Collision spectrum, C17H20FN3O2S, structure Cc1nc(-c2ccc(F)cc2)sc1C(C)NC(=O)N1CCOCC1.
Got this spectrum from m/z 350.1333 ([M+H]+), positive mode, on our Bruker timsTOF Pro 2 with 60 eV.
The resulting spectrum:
<pre>
#1 65.0389 | 3
#2 70.0292 | 8 <C3H4NO+>
#3 72.0027 | 3
#4 73.0109 | 5
#5 99.0268 | 7
#6 114.0558 | 7 <C5H8NO2+>
#7 122.0409 | 38
#8 139.0019 | 12
#9 193.0363 | 36 <C10H8FNS+>
#10 194.0435 | 27 <C10H9FNS+>
#11 195.0319 | 2
#12 206.0438 | 12 <C11H9FNS+>
#13 219.0391 | 55 <C11H8FN2S+>
#14 220.0595 | 100 <C12H11FNS+>
#15 222.0591 | 11
#16 263.0652 | 20 <C13H12FN2OS+>
</pre>
CCS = 187.0
